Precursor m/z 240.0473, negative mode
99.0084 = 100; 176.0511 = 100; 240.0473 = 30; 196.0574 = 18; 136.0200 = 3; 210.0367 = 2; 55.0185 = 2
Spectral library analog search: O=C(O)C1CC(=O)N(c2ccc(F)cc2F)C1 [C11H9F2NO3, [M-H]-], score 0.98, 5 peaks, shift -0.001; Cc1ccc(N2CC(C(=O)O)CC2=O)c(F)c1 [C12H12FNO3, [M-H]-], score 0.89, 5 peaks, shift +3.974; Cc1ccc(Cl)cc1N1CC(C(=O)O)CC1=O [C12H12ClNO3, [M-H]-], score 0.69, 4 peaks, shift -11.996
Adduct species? [M-H]-
What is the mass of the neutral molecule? 241.0550
Formula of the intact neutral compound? C11H9F2NO3
Fragment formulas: 196.0574 C10H8F2NO-; 176.0511 C10H7FNO-; 99.0084 C4H3O3-
Present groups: carboxylic acid, lactam, benzene ring, aryl fluoride
Best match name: 1-(2,6-difluorophenyl)-5-oxopyrrolidine-3-carboxylic acid
2D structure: Fc1cccc(F)c1N1CC(C(=O)O)CC1=O
Instrument: Orbitrap ID-X
CE: NCE 20
